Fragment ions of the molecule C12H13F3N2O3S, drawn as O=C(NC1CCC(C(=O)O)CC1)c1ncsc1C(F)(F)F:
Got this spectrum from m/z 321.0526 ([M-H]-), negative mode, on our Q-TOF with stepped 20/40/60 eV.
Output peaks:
81.9764 [7]
88.0007 [7]
124.0772 [12]
124.9678 [16]
151.9789 [90]
168.0668 [100]
321.0542 [52]
Ion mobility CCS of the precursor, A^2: 169.1
